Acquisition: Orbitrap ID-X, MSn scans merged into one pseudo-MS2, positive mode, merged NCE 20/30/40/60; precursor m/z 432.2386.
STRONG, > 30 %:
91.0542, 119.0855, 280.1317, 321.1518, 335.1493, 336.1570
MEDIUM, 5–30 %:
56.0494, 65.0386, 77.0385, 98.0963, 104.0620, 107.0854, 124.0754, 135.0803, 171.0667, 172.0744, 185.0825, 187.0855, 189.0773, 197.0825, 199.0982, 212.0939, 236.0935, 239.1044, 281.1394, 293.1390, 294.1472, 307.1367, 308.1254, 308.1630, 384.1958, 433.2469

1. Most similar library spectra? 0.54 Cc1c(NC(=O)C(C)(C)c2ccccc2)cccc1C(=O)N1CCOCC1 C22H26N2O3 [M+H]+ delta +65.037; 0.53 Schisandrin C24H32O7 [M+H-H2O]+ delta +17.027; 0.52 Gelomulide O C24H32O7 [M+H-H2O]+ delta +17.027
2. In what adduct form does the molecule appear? [M]+
3. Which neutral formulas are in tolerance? C23H28N8O (+1.3 ppm), C17H38FN2O7P (-2.1 ppm), C23H36F3O2P (-3.1 ppm), C19H33F5N2O3 (-4.6 ppm); 50 CHNOPSFCl formulas within 5 ppm
4. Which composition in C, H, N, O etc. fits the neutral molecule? C23H28N8O
5. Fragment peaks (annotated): 336.1570 C17H18N7O+; 335.1493 C17H17N7O+; 308.1630 C16H18N7+; 280.1317 C14H14N7+; 98.0963 C6H12N+; 77.0385 C6H5+; 65.0386 C5H5+; 56.0494 C3H6N+
6. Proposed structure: CCn1c(C(=O)N(C2CC2)C2CC2)cc2c3c(ncn3C)c(Nc3cc(C)n(C)n3)nc21
